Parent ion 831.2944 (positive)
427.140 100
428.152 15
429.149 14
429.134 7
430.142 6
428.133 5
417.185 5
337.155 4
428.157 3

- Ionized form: [2M+Na]+
- Neutral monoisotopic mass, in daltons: 404.1518
- Formula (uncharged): C19H24N4O4S
- Precursor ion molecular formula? C38H48N8NaO8S2+
- MS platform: Bruker timsTOF Pro 2
- Collision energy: 40 eV
- Collision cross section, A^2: 278.4
